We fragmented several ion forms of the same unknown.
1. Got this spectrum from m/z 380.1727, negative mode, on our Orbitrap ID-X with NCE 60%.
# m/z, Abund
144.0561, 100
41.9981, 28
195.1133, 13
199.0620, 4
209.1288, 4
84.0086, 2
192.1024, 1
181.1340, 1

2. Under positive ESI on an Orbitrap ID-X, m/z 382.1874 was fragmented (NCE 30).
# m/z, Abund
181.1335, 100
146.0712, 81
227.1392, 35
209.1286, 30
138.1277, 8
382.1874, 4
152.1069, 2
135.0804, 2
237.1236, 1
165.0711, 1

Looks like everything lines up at 381.1800 from 380.1727 as [M-H]-, 381.1801 from 382.1874 as [M+H]+ neutral.
formula	C20H23N5O3
fragments	from the [M+H]+ precursor, 209.1286 C11H17N2O2+; 181.1335 C10H17N2O+; 146.0712 C8H8N3+; 138.1277 C9H16N+
smiles	CC1CC(C)CC2(C1)NC(=O)N(CC(=O)Nc1ccc3nccnc3c1)C2=O
